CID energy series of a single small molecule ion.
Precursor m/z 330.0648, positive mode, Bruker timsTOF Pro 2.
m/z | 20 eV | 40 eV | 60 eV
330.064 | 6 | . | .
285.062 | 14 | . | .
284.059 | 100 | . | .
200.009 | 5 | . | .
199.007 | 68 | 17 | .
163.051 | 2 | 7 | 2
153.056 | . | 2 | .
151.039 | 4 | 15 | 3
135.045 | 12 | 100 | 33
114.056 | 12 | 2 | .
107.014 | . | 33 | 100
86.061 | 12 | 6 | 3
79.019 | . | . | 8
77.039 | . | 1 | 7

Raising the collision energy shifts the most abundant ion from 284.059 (C12H14NO5S+) to 107.014 (C6H3O2+).
1. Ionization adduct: [M+H]+
2. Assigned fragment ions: 284.059 C12H14NO5S+, 199.007 C8H7O4S+, 135.045 C8H7O2+, 114.056 C5H8NO2+, 107.014 C6H3O2+, 86.061 C4H8NO+
3. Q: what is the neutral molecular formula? C13H15NO7S
4. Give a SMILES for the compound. O=C(O)C1CC(O)CN1S(=O)(=O)c1ccc2c(c1)OCCO2
